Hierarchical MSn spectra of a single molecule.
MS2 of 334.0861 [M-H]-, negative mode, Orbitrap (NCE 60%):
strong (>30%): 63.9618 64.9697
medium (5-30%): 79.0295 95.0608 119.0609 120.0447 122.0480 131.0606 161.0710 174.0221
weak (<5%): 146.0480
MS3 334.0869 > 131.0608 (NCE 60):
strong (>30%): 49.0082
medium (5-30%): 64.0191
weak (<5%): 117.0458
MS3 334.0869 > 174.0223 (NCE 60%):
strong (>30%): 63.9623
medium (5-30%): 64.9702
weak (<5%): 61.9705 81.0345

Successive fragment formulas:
C15H16N3O4S- -(C7H9NO4S)-> C8H7N2-
C15H16N3O4S- -(C9H8N2O)-> C6H8NO3S-
What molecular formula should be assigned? C15H17N3O4S
Which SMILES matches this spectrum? Cc1ccc(CNS(=O)(=O)c2ccc(-c3n[nH]c(C)c3C)o2)o1
Which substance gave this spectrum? 5-(3,4-DIMETHYL-1H-PYRAZOL-5-YL)-N-[(5-METHYLFURAN-2-YL)METHYL]FURAN-2-SULFONAMIDE
